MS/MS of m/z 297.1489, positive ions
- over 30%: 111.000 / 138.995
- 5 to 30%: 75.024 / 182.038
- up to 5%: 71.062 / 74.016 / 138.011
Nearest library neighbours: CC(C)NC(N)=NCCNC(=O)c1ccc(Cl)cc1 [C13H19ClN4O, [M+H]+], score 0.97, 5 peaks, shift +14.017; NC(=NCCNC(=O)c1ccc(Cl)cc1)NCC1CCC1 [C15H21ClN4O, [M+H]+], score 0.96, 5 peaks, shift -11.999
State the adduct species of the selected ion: [M+H]+
State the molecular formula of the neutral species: C14H21ClN4O
Major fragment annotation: 182.038 C9H9ClNO+; 138.995 C7H4ClO+; 111.000 C6H4Cl+; 75.024 C6H3+
RDB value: 6
Compound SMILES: CCNC(=NCCNC(=O)c1ccc(Cl)cc1)NCC
Instrument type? Bruker timsTOF Pro 2
Which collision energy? 60 eV
CCS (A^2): 175.7
